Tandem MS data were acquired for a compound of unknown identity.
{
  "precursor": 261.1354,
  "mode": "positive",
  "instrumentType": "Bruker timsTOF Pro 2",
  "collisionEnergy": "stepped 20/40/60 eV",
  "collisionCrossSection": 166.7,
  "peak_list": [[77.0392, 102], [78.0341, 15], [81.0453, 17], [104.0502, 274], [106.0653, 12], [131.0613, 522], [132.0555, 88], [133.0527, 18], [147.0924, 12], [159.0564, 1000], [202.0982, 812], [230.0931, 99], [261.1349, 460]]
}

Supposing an [M+H]+ ion, M works out to 261.1354 - 1.0073 = 260.1281 Da.
Within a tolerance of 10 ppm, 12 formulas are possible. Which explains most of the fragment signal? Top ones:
C10H17FN4O3 -1.3 ppm, 6%
C13H16N4O2 +3.1 ppm, 65%
C8H17ClN8 +6.4 ppm, 8%
Looks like C13H16N4O2 is the answer: fragments fit, +3.1 ppm, RDBE 8.
Reading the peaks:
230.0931 C12H12N3O2+, loss of methylamine (CH5N)
202.0982 C11H12N3O+, loss of C2H5NO
159.0564 C9H7N2O+, loss of C4H10N2O
132.0555 C7H6N3+, loss of C6H11NO2
131.0613 C8H7N2+, loss of C5H10N2O2
Matched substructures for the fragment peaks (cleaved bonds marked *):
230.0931 *C(=O)C(C)NC(=O)c1ccc2cncn2c1C
202.0982 *C(C)NC(=O)c1ccc2cncn2c1C
159.0564 *C(=O)c1ccc2cncn2c1C
131.0613 *c1ccc2cncn2c1C
Solution: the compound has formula C13H16N4O2 and SMILES CNC(=O)C(C)NC(=O)c1ccc2cncn2c1C.
